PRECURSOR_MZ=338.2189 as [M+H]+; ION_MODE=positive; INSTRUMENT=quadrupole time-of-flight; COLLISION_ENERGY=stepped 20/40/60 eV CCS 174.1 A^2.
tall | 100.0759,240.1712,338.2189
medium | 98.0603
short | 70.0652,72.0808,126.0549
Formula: C16H27N5O3
Smiles: CCc1nnc(C(C)N2CCN(C(=O)CN3CCOCC3)CC2)o1
